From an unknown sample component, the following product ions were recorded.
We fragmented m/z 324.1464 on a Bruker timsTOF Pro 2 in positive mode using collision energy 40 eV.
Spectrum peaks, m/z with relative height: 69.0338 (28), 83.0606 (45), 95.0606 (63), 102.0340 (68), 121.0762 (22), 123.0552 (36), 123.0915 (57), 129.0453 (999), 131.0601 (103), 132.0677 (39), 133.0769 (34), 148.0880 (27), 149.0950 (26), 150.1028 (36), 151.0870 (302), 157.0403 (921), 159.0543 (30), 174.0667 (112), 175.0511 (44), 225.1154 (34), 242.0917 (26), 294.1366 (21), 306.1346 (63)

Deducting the [M+H]+ adduct from the precursor gives 324.1464 - 1.0073 = 323.1391 Da.
The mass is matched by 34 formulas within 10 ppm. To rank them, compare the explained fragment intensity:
C17H17N5O2 +2.8 ppm, 100%
C14H18FN5O3 -0.8 ppm, 99%
C15H22N3O3P -2.3 ppm, 99%
C12H18ClN9 +5.4 ppm, 96%
C14H21N5O2S -7.7 ppm, 96%
The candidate C17H17N5O2 wins on explained fragment intensity; error +2.8 ppm, RDBE 12.
How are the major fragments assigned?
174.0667 C9H8N3O+, loss of C8H10N2O
157.0403 C9H5N2O+, loss of C8H13N3O
151.0870 C8H11N2O+, loss of C9H7N3O
131.0601 C8H7N2+, loss of C9H11N3O2
129.0453 C8H5N2+, loss of C9H13N3O2
Parts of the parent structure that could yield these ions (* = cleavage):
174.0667 *NC(=O)c1ccnc2ccncc12
157.0403 *C(=O)c1ccnc2ccncc12
151.0870 *C1CCOC1c1ccnn1C
131.0601 *c1ccnc2ccncc12
So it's Cn1nccc1C1OCCC1NC(=O)c1ccnc2ccncc12, which fits C17H17N5O2.
